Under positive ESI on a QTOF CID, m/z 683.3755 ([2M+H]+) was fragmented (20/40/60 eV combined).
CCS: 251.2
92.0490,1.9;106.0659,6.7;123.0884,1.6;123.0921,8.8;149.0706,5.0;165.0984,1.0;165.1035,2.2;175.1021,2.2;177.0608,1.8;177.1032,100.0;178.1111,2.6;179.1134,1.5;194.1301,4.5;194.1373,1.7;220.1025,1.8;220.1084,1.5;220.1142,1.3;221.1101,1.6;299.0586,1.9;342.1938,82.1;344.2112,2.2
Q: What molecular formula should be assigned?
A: C18H23N5O2
Q: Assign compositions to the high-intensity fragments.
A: 342.1938 C18H24N5O2+, 194.1301 C10H16N3O+, 177.1032 C10H13N2O+, 149.0706 C8H9N2O+, 123.0921 C7H11N2+, 106.0659 C7H8N+
Q: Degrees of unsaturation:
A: 10
Q: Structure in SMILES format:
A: C(=O)(NCc1ccc(N2CCOCC2)nc1)NC(C)c1ccccn1
Q: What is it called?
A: 3-{[6-(morpholin-4-yl)pyridin-3-yl]methyl}-1-[1-(pyridin-2-yl)ethyl]urea
